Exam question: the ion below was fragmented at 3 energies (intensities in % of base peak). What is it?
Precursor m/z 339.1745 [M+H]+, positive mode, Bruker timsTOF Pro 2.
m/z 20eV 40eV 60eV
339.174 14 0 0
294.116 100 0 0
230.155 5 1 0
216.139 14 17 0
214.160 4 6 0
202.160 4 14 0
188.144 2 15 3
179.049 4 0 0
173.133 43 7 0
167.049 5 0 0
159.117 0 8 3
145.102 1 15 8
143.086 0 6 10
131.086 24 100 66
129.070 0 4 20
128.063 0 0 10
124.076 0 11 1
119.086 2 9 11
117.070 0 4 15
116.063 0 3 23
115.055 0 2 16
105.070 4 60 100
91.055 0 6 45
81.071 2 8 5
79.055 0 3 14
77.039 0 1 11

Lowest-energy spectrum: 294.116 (C15H20NO3S+) on top. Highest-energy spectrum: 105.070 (C8H9+) on top.
Major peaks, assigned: 294.116 C15H20NO3S+; 216.139 C14H18NO+; 202.160 C14H20N+; 188.144 C13H18N+; 173.133 C13H17+; 145.102 C11H13+; 131.086 C10H11+; 129.070 C10H9+. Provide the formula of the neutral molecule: C17H26N2O3S. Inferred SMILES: CCC1C(c2ccc(C)cc2)CCN1C(=O)CS(=O)(=O)N(C)C.
